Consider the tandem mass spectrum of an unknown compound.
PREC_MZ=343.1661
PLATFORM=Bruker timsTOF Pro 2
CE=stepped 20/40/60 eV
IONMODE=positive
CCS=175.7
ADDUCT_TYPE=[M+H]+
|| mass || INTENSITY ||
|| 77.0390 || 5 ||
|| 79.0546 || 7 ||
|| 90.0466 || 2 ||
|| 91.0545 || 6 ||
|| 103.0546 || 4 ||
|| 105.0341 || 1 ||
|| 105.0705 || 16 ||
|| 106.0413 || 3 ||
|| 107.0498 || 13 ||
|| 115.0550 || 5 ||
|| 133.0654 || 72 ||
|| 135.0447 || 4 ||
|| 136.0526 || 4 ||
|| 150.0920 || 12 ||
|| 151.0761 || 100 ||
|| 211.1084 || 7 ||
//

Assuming [M+H]+, subtracting the adduct gives 343.1661 - 1.0073 = 342.1588 Da for the neutral.
For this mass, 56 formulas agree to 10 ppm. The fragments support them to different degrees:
C12H22N8O2S +0.5 ppm, 96%
C16H23FN2O5 -0.8 ppm, 99%
C19H22N2O4 +2.5 ppm, 99%
C14H23ClN6O2 +5.0 ppm, 99%
C13H23N6O3P +5.5 ppm, 99%
Coverage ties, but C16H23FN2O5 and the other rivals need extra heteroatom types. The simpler C19H22N2O4 is right (+2.5 ppm; RDBE 10).
Interpreting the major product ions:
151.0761 C9H11O2+, loss of C10H12N2O2
150.0920 C9H12NO+, loss of C10H11NO3
133.0654 C9H9O+, loss of C10H14N2O3
107.0498 C7H7O+, loss of C12H16N2O3; hydroxybenzyl
105.0705 C8H9+, loss of C11H14N2O4
We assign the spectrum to 1-[(3,4-dimethoxyphenyl)methyl]-3-[(1R,2S)-2-hydroxy-2,3-dihydro-1H-inden-1-yl]urea, formula C19H22N2O4, SMILES COc1ccc(CNC(=O)NC2c3ccccc3CC2O)cc1OC.
